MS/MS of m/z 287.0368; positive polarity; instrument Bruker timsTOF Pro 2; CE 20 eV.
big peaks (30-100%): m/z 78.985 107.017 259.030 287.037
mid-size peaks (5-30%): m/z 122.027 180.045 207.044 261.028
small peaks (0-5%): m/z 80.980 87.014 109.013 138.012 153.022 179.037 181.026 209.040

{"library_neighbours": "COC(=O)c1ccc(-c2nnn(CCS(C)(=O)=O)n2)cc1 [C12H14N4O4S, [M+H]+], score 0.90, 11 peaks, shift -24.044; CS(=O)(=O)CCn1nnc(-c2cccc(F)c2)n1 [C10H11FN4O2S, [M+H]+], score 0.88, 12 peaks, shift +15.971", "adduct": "[M+H]+", "formula": "C10H11ClN4O2S", "fragments": "207.044 C9H8ClN4+; 107.017 C3H7O2S+; 78.985 CH3O2S+", "smiles": "c1(-c2ccc(Cl)cc2)nnn(CCS(C)(=O)=O)n1", "name": "5-(4-chlorophenyl)-2-(2-methanesulfonylethyl)-2H-1,2,3,4-tetrazole"}
